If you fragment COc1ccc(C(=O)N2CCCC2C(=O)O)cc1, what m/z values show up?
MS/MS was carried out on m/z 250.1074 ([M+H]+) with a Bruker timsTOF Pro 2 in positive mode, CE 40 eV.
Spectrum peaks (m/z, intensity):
77.0389  23.6 "C6H5+", 79.0545  2.1 "C6H7+", 92.0265  14.0 "C6H4O+", 107.0500  24.9 "C7H7O+"
135.0449  100.0 "C8H7O2+"
